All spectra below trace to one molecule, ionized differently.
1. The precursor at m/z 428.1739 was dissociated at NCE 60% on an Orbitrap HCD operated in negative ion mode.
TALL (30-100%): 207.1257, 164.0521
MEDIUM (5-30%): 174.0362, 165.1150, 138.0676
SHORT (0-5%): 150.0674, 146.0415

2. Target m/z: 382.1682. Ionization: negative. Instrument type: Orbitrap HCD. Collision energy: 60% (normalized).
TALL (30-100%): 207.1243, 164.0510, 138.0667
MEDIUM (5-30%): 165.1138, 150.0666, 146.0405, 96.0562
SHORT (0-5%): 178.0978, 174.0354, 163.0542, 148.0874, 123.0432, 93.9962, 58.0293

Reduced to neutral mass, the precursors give 383.1757 from 428.1739 as [M+HCOO]-; 383.1755 from 382.1682 as [M-H]-.
1. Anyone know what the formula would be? C20H22FN5O2
2. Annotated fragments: from the [M-H]- precursor, 207.1243 C10H15N4O-; 165.1138 C8H13N4-; 150.0666 C7H8N3O-; 146.0405 C9H5FN-; 138.0667 C6H8N3O-
3. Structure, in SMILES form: CC(=O)Nc1cn[nH]c1C1CCCN(C(=O)Cc2c[nH]c3cc(F)ccc23)C1
